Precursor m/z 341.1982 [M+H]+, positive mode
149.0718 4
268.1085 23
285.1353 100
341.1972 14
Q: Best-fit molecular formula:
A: C19H24N4O2
Q: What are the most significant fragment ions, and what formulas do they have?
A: 285.1353 C15H17N4O2+, 268.1085 C15H14N3O2+, 149.0718 C8H9N2O+
Q: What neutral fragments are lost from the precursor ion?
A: C4H8 (butene) to 285.1353
Q: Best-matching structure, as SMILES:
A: CC(C)(C)NC(=O)c1ccc(NC(=O)c2cnc(C)nc2CC)cc1
Q: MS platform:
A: Bruker timsTOF Pro 2
Q: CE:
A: 20 eV
Q: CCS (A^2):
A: 196.6
